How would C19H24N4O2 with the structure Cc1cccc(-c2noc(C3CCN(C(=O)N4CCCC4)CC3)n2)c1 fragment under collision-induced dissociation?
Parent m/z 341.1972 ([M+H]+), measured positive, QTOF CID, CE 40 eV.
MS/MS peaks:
{"peak_list": {"91.0549": [12, "C7H7+"], "98.0608": [48, "C5H8NO+"], "110.0605": [3, "C6H8NO+"], "159.0564": [100, "C9H7N2O+"], "270.1247": [3, "C15H16N3O2+"]}}
